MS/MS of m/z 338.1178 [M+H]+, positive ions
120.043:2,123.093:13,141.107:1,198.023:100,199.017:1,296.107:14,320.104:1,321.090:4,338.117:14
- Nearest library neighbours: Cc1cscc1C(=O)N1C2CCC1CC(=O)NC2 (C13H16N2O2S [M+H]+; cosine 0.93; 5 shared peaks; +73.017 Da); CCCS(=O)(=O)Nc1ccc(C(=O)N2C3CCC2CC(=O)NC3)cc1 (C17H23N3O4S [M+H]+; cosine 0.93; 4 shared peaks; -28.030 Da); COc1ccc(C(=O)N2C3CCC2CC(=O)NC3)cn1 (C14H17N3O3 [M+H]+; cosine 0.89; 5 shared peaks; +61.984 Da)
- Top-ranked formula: C15H19N3O4S
- SMILES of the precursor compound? C1(=O)CC2CCC(CN1)N2C(=O)c1ccc(NS(C)(=O)=O)cc1
- Instrument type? Bruker timsTOF Pro 2
- Which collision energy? 20 eV
- CCS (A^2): 184.1
